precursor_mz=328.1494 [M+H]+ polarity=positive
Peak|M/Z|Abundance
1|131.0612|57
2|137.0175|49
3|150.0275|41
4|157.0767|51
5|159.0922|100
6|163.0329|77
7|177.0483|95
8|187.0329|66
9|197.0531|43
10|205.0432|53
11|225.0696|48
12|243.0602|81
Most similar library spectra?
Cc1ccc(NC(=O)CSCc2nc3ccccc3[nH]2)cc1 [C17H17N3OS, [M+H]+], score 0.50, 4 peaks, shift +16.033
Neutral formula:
C15H22FN3O2S
Does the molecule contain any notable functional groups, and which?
sulfonamide; pyridine; piperidine
Write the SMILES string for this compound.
O=S(=O)(c1cccnc1N1CCCC(F)C1)N1CCCCC1
Any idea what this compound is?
2-(3-fluoropiperidin-1-yl)-3-(piperidine-1-sulfonyl)pyridine
Which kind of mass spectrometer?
Bruker timsTOF Pro 2
CE:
40 eV
CCS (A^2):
172.4
